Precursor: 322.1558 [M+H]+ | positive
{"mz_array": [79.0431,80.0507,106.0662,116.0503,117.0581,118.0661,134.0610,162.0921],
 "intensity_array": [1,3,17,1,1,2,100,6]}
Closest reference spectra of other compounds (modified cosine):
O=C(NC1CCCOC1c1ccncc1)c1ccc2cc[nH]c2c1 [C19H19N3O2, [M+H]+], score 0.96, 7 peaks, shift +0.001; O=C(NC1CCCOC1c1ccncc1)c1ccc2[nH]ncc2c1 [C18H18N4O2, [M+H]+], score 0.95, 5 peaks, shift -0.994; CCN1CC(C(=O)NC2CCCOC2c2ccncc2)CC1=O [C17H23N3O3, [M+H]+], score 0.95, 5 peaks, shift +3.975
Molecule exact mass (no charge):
321.1477
Provide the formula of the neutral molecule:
C19H19N3O2
Assigned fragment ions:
162.0921 C10H12NO+, 134.0610 C8H8NO+, 106.0662 C7H8N+, 80.0507 C5H6N+
Proposed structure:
O=C(NC1CCCOC1c1ccncc1)c1cc2ccccn2c1
Which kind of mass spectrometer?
Bruker timsTOF Pro 2
Collision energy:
60 eV
Collision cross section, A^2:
181.1
